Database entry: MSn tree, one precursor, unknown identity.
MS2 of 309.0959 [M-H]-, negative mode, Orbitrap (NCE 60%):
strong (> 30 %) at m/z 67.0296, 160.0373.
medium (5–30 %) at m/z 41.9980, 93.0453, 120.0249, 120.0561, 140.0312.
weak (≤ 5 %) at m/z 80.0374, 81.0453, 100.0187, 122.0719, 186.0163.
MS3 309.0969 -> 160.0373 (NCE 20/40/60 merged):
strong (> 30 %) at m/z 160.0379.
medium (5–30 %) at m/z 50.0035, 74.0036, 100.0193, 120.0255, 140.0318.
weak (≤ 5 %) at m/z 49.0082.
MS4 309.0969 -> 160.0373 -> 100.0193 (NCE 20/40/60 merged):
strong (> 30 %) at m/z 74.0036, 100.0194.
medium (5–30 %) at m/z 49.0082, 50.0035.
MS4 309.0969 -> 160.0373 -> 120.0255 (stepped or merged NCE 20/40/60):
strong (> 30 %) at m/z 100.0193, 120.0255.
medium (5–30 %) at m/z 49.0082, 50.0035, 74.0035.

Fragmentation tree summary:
C14H12F3N4O- -(C7H7N3O)-> C7H5F3N- -(F3H3)-> C7H2N-
C14H12F3N4O- -(C7H7N3O)-> C7H5F3N- -(F2H2)-> C7H3FN-
formula: C14H13F3N4O
smiles: c1cccc(C(F)(F)F)c1NC(=O)N1CCn2cncc2C1
